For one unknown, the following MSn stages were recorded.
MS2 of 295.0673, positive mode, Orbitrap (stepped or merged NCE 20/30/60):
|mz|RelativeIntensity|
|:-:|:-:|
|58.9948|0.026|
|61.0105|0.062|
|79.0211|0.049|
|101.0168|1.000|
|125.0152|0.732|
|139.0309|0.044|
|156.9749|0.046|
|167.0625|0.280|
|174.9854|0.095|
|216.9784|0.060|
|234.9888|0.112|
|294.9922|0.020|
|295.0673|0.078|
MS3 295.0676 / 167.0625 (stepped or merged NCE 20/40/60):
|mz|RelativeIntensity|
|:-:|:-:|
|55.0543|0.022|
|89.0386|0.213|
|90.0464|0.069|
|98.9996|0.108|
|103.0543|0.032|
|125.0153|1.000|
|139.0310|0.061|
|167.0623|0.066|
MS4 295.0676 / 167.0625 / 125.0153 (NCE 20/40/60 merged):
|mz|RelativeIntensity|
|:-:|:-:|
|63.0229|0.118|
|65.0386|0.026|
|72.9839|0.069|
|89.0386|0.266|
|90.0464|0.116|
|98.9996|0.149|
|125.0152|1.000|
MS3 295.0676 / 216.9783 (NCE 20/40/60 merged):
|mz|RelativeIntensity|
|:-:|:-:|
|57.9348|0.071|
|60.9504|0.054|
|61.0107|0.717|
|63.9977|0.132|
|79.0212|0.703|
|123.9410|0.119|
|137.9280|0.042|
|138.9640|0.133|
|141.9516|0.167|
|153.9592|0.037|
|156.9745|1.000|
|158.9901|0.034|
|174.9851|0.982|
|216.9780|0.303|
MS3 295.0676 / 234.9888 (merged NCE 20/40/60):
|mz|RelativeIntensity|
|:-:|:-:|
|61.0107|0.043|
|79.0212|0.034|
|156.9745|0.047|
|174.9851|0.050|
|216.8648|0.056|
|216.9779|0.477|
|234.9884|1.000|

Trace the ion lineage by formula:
C14H16ClN2OS+, minus C4H4N2OS gives C10H12Cl+, minus C3H6 gives C7H6Cl+
adduct: [M+H]+
formula: C14H15ClN2OS
name: 4-CMTB
smiles: CC(C)C(C(=O)Nc1nccs1)c1ccc(Cl)cc1
